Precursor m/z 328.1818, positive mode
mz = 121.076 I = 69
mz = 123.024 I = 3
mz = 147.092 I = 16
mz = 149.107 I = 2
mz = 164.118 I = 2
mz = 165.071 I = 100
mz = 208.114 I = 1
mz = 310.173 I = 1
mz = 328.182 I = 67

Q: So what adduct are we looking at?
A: [M+H]+
Q: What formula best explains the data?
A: C19H22FN3O
Q: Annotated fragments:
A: 165.071 C10H10FO+, 147.092 C9H11N2+, 121.076 C7H9N2+
Q: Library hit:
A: Azaperone
Q: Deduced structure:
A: O=C(CCCN1CCN(c2ccccn2)CC1)c1ccc(F)cc1
Q: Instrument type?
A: Orbitrap ID-X
Q: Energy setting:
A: NCE 20
